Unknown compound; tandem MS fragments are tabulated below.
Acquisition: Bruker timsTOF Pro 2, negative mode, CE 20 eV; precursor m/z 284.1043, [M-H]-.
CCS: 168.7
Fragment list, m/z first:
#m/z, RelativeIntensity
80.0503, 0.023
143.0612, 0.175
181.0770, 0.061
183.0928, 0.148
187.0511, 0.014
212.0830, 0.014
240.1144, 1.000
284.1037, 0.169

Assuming [M-H]-, what neutral mass results? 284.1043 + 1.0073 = 285.1116 Da.
Entry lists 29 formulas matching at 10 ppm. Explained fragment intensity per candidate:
C15H15N3O3 +0.8 ppm, 100%
C11H19F3NO2P +3.6 ppm, 100%
C9H16N7O2P +4.4 ppm, 100%
C13H20NO4P -5.0 ppm, 100%
C8H12FN9O2 +6.2 ppm, 100%
Tie-break: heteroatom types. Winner C15H15N3O3 (+0.8 ppm, RDBE 10); runner-up C9H16N7O2P needs more element kinds.
Proposed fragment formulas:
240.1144 C14H14N3O-, loss of carbon dioxide (CO2)
143.0612 C9H7N2-, loss of C6H7NO3
Fragment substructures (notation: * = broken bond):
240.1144 *CN(C(=O)c1cc(-c2ccccc2)[nH]n1)C1CC1
143.0612 *c1cc(-c2ccccc2)[nH]n1
Compound: O=C(O)CN(C(=O)c1cc(-c2ccccc2)[nH]n1)C1CC1; Formula: C15H15N3O3
